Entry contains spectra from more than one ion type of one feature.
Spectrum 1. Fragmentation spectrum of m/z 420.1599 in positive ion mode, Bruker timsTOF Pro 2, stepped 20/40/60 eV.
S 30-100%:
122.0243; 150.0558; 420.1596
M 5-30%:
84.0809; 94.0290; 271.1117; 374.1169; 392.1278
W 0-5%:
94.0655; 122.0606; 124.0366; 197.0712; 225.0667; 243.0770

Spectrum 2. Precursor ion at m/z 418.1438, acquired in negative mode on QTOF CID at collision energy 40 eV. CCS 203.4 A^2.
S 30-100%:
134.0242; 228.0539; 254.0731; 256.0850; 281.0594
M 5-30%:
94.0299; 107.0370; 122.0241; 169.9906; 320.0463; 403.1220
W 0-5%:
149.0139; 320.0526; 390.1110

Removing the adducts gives 419.1526 from 420.1599 as [M+H]+; 419.1511 from 418.1438 as [M-H]-.
formula: C20H25N3O5S
fragments: from the [M-H]- precursor, 403.1220 C19H21N3O5S-, 281.0594 C12H13N2O4S-, 134.0242 C7H4NO2-, 122.0241 C6H4NO2-, 94.0299 C5H4NO-
smiles: CCOc1ncccc1C(=O)Nc1ccc(OC)c(S(=O)(=O)N2CCCCC2)c1
